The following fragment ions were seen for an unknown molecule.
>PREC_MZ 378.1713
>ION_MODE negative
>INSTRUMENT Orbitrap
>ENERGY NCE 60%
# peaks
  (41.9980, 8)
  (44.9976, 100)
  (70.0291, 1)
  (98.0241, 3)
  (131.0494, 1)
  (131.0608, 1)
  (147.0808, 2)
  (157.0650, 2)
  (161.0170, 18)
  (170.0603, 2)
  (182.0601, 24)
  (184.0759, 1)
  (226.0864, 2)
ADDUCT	[M+HCOO]-
FORMULA	C22H23NO2
SMILES	CC(O)(CCc1ccccc1)CNC(=O)c1cccc2ccccc12
